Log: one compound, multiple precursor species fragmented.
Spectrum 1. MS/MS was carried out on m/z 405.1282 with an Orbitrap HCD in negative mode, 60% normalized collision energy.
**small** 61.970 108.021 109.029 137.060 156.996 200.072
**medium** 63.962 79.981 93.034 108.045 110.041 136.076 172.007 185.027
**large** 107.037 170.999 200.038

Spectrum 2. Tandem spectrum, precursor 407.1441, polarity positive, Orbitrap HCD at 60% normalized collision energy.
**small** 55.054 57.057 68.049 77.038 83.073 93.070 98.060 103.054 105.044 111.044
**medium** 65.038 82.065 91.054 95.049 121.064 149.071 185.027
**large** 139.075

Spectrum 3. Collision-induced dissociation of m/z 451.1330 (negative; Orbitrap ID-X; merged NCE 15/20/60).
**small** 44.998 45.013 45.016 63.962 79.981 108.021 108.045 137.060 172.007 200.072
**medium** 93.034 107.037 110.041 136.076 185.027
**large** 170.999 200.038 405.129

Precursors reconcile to 406.1355 from 405.1282 as [M-H]-; 406.1368 from 407.1441 as [M+H]+; 406.1348 from 451.1330 as [M+HCOO]-.
Empirical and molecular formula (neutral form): C20H23FN2O4S
What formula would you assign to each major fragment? from the [M+H]+ precursor, 121.064 C8H9O+; 95.049 C6H7O+; 91.054 C7H7+; 82.065 C5H8N+; 65.038 C5H5+
Identify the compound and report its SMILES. CCOc1cccc(S(=O)(=O)N2CCC(C(=O)Nc3ccc(F)cc3)CC2)c1
